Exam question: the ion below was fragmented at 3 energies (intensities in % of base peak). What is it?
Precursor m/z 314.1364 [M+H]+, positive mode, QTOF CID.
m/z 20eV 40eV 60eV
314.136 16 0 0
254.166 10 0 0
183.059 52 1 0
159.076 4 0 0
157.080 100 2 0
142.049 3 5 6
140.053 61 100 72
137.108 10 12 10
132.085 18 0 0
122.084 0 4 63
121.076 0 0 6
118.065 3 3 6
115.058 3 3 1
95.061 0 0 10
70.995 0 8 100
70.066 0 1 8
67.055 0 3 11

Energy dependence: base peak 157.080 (C7H13N2S+) at low CE -> 70.995 (C3H3S+) at high CE.
Which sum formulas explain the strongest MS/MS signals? 183.059 C8H11N2OS+, 157.080 C7H13N2S+, 140.053 C7H10NS+, 132.085 C6H14NS+, 122.084 C7H10N2+, 95.061 C5H7N2+, 70.995 C3H3S+, 67.055 C5H7+. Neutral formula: C14H23N3OS2. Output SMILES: CSC1CCC(NC(=O)NCc2csc(C(C)C)n2)C1. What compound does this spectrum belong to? 3-[3-(methylsulfanyl)cyclopentyl]-1-{[2-(propan-2-yl)-1,3-thiazol-4-yl]methyl}urea.
